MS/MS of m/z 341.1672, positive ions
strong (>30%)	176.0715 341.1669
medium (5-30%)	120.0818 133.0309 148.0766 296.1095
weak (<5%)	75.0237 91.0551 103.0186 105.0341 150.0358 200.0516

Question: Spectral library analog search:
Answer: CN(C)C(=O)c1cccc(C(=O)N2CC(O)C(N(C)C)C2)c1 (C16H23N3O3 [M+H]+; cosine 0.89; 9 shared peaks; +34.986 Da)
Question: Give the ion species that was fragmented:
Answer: [M+H]+
Question: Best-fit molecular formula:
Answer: C20H21FN2O2
Question: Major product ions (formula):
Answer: 296.1095 C18H15FNO2+; 176.0715 C10H10NO2+; 150.0358 C8H5FNO+
Question: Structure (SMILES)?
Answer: CC1Cc2cccc(F)c2N(C(=O)c2cccc(C(=O)N(C)C)c2)C1
Question: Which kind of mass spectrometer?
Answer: Bruker timsTOF Pro 2
Question: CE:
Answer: stepped 20/40/60 eV
